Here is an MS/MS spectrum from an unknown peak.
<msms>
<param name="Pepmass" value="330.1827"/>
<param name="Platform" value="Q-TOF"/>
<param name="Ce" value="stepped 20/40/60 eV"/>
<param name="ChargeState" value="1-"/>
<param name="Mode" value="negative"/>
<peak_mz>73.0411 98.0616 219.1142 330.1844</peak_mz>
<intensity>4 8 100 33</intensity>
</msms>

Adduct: [M-H]-
Formula: C18H25N3O3
Groups: amide; benzene ring; piperidine
Smiles: Cc1ccc(CCC(=O)NCC(=O)N2CCCC(C(N)=O)C2)cc1
